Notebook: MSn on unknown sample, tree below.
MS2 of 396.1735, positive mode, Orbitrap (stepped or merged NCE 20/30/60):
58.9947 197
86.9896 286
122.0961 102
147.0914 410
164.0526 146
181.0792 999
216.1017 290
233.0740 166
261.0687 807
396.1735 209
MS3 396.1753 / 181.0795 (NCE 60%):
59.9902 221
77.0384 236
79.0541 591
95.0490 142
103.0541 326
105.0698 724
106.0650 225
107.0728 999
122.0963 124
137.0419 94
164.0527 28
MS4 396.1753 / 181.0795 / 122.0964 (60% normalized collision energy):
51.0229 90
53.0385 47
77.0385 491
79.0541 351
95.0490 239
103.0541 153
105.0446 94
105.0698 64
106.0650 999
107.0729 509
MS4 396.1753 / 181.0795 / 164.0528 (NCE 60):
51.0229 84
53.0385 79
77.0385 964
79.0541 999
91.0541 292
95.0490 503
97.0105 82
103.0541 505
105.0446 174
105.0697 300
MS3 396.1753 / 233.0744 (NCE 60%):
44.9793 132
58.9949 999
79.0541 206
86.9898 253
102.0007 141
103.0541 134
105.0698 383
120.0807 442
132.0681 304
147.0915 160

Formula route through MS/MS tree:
C22H26N3O2S+, minus C13H13NO2 gives C9H13N2S+, minus CHNS gives C8H12N+
C22H26N3O2S+, minus C13H13NO2 gives C9H13N2S+, minus H3N gives C9H10NS+
C22H26N3O2S+, minus C10H13NO gives C12H13N2OS+
{"adduct": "[M+H]+", "formula": "C22H25N3O2S", "smiles": "Cc1cc(C)c(NC(=O)CC2SC(Nc3ccc(C)c(C)c3)=NC2=O)c(C)c1"}
